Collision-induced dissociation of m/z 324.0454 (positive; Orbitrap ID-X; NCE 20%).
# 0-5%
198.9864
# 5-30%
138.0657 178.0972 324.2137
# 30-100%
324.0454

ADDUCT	[M+H]+
FORMULA	C12H14BrN5O
FRAGMENTS	198.9864 C7H8BrN2+, 178.0972 C9H12N3O+, 138.0657 C6H8N3O+
GROUPS	methoxy, pyrazole, pyrimidine, aryl bromide
SMILES	COc1cnc(N2CC(Cn3cc(Br)cn3)C2)nc1
NAME	2-{3-[(4-bromo-1H-pyrazol-1-yl)methyl]azetidin-1-yl}-5-methoxypyrimidine
